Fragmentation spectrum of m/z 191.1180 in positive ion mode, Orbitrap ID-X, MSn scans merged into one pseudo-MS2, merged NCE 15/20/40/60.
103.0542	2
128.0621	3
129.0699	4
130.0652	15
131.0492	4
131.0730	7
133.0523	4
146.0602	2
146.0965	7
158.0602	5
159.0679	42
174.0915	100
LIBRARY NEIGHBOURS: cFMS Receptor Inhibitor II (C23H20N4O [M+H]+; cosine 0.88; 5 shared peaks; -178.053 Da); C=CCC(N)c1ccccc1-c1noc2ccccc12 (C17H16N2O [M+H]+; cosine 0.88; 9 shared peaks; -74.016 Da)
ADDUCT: [M+H]+
CANDIDATE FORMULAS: C11H14N2O (+0.6 ppm)
FORMULA: C11H14N2O
FRAGMENTS: 174.0915 C11H12NO+; 159.0679 C10H9NO+; 130.0652 C9H8N+
SMILES: Cc1[nH]c2ccc(O)cc2c1CCN
NAME: 2-Methyl-5-hydroxytryptamine
